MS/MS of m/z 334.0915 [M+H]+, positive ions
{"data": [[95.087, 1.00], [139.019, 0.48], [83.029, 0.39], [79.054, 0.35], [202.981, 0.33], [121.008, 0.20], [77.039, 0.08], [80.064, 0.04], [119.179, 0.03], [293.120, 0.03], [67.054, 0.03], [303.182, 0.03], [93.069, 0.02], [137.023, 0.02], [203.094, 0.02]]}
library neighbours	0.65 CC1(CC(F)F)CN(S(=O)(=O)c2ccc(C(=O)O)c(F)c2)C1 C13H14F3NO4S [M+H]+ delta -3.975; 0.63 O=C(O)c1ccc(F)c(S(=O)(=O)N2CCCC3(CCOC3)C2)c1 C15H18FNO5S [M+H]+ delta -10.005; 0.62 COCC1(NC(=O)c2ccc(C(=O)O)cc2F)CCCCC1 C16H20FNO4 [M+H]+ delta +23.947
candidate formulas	C14H17F2NO4S (-1.2 ppm), C14H15ClF3N3O (-4.1 ppm), C9H21ClN3O6P (-4.3 ppm), C14H14F3NO5 (+5.5 ppm); 75 CHNOPSFCl formulas within 10 ppm
formula	C14H17F2NO4S
fragments	139.019 C7H4FO2+, 95.087 C7H11+, 83.029 C5H4F+
diagnostic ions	77.039 = phenyl
smiles	c1c(C(=O)O)ccc(S(=O)(=O)NCC2CCCC(F)C2)c1F
name	3-fluoro-4-{[(3-fluorocyclohexyl)methyl]sulfamoyl}benzoic acid
instrument	Bruker timsTOF Pro 2
collision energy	40 eV
ccs	244.9
